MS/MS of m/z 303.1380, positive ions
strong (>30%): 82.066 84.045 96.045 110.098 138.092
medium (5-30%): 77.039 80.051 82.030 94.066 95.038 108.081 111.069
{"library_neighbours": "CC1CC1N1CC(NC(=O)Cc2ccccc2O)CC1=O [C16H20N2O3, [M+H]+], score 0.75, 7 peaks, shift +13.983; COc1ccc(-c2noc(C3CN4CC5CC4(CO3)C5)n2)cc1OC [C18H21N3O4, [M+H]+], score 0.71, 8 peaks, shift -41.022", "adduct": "[M+H]+", "formula": "C13H22N2O4S", "fragments": "138.092 C8H12NO+; 110.098 C7H12N+; 96.045 C5H6NO+", "smiles": "CC1CC1N1CC(NC(=O)C(C)(C)S(C)(=O)=O)CC1=O", "name": "2-methanesulfonyl-2-methyl-N-[1-(2-methylcyclopropyl)-5-oxopyrrolidin-3-yl]propanamide", "instrument": "Bruker timsTOF Pro 2", "collision_energy": "60 eV", "ccs": "166.1"}
